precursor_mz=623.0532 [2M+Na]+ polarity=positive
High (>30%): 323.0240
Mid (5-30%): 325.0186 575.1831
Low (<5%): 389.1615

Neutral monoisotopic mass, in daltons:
300.0335
Formula:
C12H13ClN2O3S
Report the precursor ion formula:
C24H26Cl2N4NaO6S2+
MS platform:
Bruker timsTOF Pro 2
CE:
stepped 20/40 eV
Collision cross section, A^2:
218.7
